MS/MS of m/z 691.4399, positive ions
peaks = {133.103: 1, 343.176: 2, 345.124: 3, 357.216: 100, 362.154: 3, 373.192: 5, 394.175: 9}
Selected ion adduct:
[2M+Na]+
What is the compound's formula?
C19H30N2O3
Write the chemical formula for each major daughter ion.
357.216 C19H30N2NaO3+
Tentative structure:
CN(C(=O)NCCOc1cccc(C(C)(C)C)c1)C1CCOCC1
Instrument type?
Bruker timsTOF Pro 2
CE:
20 eV
Collision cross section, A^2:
258.5
